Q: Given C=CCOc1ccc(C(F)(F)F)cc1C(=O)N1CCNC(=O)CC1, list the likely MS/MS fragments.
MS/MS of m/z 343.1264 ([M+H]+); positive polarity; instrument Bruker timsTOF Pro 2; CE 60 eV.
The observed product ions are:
BEGIN PEAKS
(87.055;12) C3H7N2O+
(97.076;32) C5H9N2+
(98.060;21) C5H8NO+
(109.046;10)
(113.020;13)
(115.054;13) C9H7+
(116.062;10) C9H8+
(132.058;13)
(133.045;100)
(145.026;70) C7H4F3+
(145.045;12)
(153.051;22) C9H7F2+
(161.021;63) C7H4F3O+
(164.044;25)
(168.026;7) C8H4F2NO+
(173.021;42) C8H4F3O+
(181.047;11)
(187.023;9)
(189.016;75) C8H4F3O2+
(201.017;28) C9H4F3O2+
END PEAKS
